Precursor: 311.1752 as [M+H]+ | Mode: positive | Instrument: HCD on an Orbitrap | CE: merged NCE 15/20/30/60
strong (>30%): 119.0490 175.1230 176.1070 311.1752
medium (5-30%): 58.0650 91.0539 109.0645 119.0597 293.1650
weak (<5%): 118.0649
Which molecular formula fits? C19H22N2O2
Structure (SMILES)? Cc1cccc(C(=O)NCC(C)NC(=O)c2cccc(C)c2)c1
